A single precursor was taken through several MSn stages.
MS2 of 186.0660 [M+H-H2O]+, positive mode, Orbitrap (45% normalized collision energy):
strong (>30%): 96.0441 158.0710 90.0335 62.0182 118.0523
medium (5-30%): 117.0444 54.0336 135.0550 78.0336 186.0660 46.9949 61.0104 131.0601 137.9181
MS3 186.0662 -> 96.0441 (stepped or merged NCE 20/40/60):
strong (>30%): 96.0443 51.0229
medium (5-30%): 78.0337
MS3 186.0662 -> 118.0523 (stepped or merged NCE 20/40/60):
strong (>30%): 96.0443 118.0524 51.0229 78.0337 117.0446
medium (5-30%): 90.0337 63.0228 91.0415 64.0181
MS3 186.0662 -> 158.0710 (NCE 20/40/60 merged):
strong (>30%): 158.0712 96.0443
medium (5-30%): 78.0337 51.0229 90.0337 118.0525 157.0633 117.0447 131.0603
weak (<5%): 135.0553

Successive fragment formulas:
C10H8N3O+ -(CO)-> C9H8N3+
1. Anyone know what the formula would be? C10H9N3O2
2. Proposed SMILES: Cc1cc(C(=O)O)nn1-c1ccccn1
